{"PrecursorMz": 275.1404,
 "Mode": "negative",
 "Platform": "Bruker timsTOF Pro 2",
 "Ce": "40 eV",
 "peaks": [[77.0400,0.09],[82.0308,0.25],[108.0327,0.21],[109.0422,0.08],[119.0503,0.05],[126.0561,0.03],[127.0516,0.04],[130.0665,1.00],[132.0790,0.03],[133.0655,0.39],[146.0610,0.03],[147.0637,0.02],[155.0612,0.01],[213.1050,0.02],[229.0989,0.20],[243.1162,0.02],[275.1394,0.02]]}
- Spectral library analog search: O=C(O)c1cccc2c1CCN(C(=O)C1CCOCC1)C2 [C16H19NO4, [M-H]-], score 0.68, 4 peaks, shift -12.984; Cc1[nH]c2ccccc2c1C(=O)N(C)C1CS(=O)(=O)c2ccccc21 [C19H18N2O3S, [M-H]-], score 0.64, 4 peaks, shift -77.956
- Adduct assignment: [M-H]-
- Possible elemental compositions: C15H20N2O3 (+1.0 ppm), C8H20N8OS (-1.5 ppm), C15H20F4 (-8.8 ppm); 14 CHNOPSFCl formulas within 10 ppm
- Assigned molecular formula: C15H20N2O3
- Give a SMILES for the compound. O=C1CCC(C(=O)NC(C)(COC)c2ccccc2)N1
